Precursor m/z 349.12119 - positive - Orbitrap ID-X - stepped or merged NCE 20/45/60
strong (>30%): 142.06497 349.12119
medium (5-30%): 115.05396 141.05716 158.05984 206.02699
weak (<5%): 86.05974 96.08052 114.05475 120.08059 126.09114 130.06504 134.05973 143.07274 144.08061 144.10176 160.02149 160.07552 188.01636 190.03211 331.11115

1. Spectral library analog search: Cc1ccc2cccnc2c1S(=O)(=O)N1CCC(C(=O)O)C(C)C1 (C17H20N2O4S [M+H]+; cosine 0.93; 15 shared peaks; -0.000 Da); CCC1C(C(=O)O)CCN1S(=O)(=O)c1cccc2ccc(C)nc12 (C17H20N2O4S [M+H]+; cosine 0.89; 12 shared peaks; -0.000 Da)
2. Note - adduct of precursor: [M+H]+
3. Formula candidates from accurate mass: C20H17ClN4 (-0.7 ppm), C17H20N2O4S (-1.3 ppm), C11H19F3N2O7 (-1.5 ppm), C17H23ClF2OS (+3.7 ppm), C13H13F5N6 (+5.0 ppm); 49 CHNOPSFCl formulas within 5 ppm
4. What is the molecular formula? C17H20N2O4S
5. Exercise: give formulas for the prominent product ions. 206.02699 C10H8NO2S+; 144.10176 C7H14NO2+; 142.06497 C10H8N+; 126.09114 C7H12NO+; 114.05475 C5H8NO2+
6. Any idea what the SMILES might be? CCC1C(C(=O)O)CCN1S(=O)(=O)c1c(C)ccc2cccnc12
